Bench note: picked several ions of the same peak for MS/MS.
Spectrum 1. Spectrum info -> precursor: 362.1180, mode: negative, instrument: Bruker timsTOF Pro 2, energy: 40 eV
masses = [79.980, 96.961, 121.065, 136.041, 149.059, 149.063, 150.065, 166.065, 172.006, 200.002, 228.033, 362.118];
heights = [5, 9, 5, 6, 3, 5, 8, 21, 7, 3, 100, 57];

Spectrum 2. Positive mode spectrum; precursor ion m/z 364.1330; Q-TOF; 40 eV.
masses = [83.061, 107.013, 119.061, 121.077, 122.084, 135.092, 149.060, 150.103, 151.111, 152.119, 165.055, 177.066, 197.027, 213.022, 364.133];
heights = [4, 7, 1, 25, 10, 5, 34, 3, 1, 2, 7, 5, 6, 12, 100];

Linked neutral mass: 363.1253 from 362.1180 as [M-H]-; 363.1257 from 364.1330 as [M+H]+
Question: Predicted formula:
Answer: C17H21N3O4S
Question: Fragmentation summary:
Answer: from the [M-H]- precursor, 228.033 C9H10NO4S-, 172.006 C6H6NO3S-, 121.065 C8H9O-, 96.961 HO4S-, 79.980 H2NO2S-
Question: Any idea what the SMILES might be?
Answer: O=S(=O)(NCC1CCn2ccnc2C1)c1ccc2c(c1)OCCCO2
